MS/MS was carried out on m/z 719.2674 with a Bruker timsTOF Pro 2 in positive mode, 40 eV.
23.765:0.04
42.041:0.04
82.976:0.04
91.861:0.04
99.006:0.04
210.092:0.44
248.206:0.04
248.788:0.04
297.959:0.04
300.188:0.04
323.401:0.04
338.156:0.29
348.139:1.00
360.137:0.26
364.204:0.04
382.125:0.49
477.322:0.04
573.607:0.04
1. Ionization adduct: [2M+H]+
2. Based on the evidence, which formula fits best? C18H21N3O3S
3. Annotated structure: C(C)n1c2ccccc2c2cc(NC(=O)CN(C)S(C)(=O)=O)ccc21
